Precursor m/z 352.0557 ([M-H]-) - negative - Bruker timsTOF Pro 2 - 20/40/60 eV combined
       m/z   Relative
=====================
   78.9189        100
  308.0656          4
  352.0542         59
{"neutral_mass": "353.0627", "formula": "C16H20BrNO3", "smiles": "CC(C)N(CC1CCC1)C(=O)c1cc(Br)cc(C(=O)O)c1"}
